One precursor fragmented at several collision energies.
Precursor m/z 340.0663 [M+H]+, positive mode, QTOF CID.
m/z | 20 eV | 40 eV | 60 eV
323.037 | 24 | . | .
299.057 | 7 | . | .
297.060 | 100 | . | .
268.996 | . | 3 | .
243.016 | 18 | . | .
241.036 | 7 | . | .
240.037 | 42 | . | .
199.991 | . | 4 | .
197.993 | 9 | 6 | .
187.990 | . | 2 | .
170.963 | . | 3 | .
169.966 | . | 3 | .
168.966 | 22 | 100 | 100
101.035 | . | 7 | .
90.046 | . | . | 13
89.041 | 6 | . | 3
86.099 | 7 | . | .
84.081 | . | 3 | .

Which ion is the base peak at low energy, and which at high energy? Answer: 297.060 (C13H18BrN2O+) and 168.966 (C7H6Br+), respectively.
fragments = 323.037 C14H16BrN2O2+; 297.060 C13H18BrN2O+; 240.037 C11H15BrN+; 168.966 C7H6Br+; 90.046 C7H6+
formula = C14H18BrN3O2
smiles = NC(=O)NCC(=O)N(Cc1cccc(Br)c1)CC1CC1
